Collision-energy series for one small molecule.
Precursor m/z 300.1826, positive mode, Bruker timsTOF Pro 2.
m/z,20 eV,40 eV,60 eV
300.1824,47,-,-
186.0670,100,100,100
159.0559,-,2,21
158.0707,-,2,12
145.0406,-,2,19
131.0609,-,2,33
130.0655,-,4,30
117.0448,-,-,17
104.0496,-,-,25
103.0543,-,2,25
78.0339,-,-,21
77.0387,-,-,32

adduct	[M+H]+
formula	C16H21N5O
smiles	CC1CN(C)CCN1C(=O)c1cn(C)nc1-c1cccnc1
